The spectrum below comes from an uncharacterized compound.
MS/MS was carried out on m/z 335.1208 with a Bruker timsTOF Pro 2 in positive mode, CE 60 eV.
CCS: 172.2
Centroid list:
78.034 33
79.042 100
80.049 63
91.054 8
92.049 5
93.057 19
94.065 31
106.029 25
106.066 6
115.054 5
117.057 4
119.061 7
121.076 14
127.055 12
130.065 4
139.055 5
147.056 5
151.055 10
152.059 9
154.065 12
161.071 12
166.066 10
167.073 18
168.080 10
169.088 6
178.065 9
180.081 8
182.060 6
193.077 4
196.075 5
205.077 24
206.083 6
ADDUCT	[M+H]+
FRAGMENTS	80.049 C5H6N+, 79.042 C5H5N+, 78.034 C5H4N+
FORMULA	C17H16F2N2O3
SMILES	O=C(c1ccncc1)N1CCOC(c2cccc(OC(F)F)c2)C1
